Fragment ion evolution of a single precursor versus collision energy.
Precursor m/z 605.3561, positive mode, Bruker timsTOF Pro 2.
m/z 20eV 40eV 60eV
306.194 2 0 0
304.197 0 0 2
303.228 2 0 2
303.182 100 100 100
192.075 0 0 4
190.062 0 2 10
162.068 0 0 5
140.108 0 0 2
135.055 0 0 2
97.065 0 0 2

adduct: [2M+H]+
formula: C16H22N4O2
smiles: c1(C(=O)N2CCCC2C(C)C)c(C)nc2ccc(OC)nn12
